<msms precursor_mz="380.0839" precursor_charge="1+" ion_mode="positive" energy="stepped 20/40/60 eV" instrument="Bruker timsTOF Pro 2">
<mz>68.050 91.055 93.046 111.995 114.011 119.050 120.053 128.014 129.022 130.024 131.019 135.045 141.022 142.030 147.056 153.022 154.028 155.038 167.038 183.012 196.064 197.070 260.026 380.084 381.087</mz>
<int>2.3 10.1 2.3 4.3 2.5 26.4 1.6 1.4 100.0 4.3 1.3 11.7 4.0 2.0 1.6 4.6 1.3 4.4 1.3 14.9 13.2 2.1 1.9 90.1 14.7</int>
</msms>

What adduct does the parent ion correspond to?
[M+H]+
What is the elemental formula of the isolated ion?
C17H19ClN3O3S+
Fragment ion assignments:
196.064 C9H11ClN3+, 183.012 C8H7O3S+, 129.022 C5H6ClN2+, 119.050 C8H7O+, 91.055 C7H7+
Note: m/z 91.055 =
C7H7+
Anything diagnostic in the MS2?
91.055 = benzyl/tropylium
State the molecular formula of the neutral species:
C17H18ClN3O3S
Number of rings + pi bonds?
10
What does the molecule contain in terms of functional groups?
aniline nitrogen; sulfonamide; benzene ring; pyridine; piperazine; aryl chloride
Identify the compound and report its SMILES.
C1CN(S(=O)(=O)c2ccc3c(c2)CCO3)CCN1c1ncccc1Cl
